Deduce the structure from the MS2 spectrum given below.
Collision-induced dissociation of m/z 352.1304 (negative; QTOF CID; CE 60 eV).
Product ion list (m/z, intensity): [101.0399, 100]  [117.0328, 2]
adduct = [M-H]-
formula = C19H19N3O4
smiles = Cc1c(C2OCCC2NC(=O)c2cc3ccccc3c(=O)o2)cnn1C
